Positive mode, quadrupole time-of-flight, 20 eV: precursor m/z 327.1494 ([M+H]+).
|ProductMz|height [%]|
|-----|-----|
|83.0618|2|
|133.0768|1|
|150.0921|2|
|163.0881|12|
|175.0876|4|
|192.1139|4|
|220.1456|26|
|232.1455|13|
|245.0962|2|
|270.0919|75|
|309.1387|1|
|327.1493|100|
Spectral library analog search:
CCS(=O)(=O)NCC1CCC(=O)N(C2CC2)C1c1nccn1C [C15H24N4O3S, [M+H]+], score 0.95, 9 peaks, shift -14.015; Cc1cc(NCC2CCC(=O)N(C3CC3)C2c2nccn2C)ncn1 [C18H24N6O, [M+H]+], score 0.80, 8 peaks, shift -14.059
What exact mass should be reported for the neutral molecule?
326.1413
Empirical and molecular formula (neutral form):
C14H22N4O3S
Molecular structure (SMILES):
Cn1ccnc1C1C(CNS(C)(=O)=O)CCC(=O)N1C1CC1
